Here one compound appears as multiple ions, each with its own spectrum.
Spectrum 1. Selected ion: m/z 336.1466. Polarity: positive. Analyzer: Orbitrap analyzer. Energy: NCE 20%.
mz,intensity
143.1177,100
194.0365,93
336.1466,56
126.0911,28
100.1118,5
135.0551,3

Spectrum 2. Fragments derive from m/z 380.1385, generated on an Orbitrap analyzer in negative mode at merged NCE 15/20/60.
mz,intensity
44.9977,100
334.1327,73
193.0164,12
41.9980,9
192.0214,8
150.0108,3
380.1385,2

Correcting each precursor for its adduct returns 335.1393 from 336.1466 as [M+H]+, 335.1403 from 380.1385 as [M+HCOO]-.
Question: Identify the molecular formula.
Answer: C17H22ClN3O2
Question: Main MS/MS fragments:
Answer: from the [M+HCOO]- precursor, 334.1327 C17H21ClN3O2-, 192.0214 C10H7ClNO-, 41.9980 CNO-
Question: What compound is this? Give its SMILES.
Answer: CC1CCCN(C(=O)NC2CC(=O)N(c3ccc(Cl)cc3)C2)C1
